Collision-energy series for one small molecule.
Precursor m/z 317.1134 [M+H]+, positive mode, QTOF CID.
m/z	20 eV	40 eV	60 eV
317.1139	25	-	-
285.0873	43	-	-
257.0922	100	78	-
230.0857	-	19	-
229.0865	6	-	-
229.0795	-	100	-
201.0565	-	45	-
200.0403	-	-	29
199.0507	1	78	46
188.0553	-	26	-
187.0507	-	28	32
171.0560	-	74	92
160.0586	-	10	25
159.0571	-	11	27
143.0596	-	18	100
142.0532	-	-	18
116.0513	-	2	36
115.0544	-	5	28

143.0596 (C9H7N2+) becomes the base peak at high energy, while 257.0922 (C14H13N2O3+) holds that role at low energy.
1. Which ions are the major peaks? 285.0873 C15H13N2O4+, 257.0922 C14H13N2O3+, 199.0507 C11H7N2O2+, 187.0507 C10H7N2O2+, 171.0560 C10H7N2O+, 159.0571 C9H7N2O+, 143.0596 C9H7N2+, 142.0532 C9H6N2+
2. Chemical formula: C16H16N2O5
3. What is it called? methyl 2-[3-(3,4-dihydro-2H-1,5-benzodioxepin-7-yl)-6-oxo-1,6-dihydropyridazin-1-yl]acetate
4. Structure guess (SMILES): COC(=O)Cn1nc(-c2ccc3c(c2)OCCCO3)ccc1=O
